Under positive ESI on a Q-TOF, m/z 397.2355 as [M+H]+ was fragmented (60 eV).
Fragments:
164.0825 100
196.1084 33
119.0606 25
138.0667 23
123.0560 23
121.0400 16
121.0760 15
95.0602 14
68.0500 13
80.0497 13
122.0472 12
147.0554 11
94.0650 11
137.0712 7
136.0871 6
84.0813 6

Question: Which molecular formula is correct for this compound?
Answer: C21H28N6O2
Question: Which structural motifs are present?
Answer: methoxy, urea, pyridine, piperidine, pyrazole
Question: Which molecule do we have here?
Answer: N-[1-(2-methoxyethyl)-3,5-dimethyl-1H-pyrazol-4-yl]-4-{1H-pyrrolo[2,3-b]pyridin-3-yl}piperidine-1-carboxamide
Question: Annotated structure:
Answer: COCCn1nc(C)c(NC(=O)N2CCC(c3c[nH]c4ncccc34)CC2)c1C
